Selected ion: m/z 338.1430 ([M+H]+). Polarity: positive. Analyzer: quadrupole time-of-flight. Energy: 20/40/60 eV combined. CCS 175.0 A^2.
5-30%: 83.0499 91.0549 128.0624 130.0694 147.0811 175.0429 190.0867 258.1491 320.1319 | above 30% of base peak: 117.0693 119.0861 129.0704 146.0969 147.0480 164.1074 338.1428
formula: C17H23NO4S
smiles: CS(=O)(=O)CC1(CC(=O)N2CCc3ccccc3C2CO)CC1
